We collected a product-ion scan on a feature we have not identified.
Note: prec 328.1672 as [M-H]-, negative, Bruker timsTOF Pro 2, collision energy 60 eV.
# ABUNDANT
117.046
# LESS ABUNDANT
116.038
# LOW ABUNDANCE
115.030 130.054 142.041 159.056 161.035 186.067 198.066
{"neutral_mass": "329.1739", "formula": "C18H23N3O3", "rdbe": "9", "smiles": "COC1CCCC1C1COCCN1C(=O)c1cccc2[nH]cnc12", "name": "4-[3-(2-methoxycyclopentyl)morpholine-4-carbonyl]-1H-1,3-benzodiazole"}
